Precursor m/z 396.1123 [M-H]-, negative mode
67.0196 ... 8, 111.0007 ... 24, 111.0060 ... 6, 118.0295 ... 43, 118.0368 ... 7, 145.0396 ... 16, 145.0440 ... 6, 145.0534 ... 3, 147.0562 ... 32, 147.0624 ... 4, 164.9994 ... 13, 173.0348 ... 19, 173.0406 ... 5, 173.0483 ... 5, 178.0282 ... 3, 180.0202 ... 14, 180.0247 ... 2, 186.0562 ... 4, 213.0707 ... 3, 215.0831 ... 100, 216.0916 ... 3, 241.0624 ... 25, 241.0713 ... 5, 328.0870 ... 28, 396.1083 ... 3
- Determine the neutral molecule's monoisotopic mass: 397.1193
- Formula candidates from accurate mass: C14H25ClF4NO3P (-0.2 ppm), C21H20ClN3O3 (+0.6 ppm), C17H18F3N5OS (+2.9 ppm), C16H17F6N3O2 (-7.4 ppm), C15H18F2N7O2P (-8.0 ppm); 154 CHNOPSFCl formulas within 10 ppm
- What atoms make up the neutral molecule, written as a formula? C21H20ClN3O3
- Candidate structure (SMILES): CC(NC(=O)NCc1cccc(NC(=O)c2ccco2)c1)c1ccc(Cl)cc1
- What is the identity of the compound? N-{3-[({[1-(4-chlorophenyl)ethyl]carbamoyl}amino)methyl]phenyl}furan-2-carboxamide
- Instrument: Bruker timsTOF Pro 2
- CE: 40 eV
- Collision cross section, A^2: 193.8
